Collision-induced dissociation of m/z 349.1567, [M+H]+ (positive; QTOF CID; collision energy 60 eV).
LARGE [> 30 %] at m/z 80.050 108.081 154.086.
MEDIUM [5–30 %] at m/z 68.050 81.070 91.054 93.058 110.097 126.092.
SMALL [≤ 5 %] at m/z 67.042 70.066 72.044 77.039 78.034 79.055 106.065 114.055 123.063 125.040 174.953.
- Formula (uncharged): C18H21FN2O4
- Canonical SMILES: O=C(O)C1CCC(C(=O)N2CCOc3ccc(F)cc3C2)N1C1CC1
- Which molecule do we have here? 1-cyclopropyl-5-(7-fluoro-2,3,4,5-tetrahydro-1,4-benzoxazepine-4-carbonyl)pyrrolidine-2-carboxylic acid
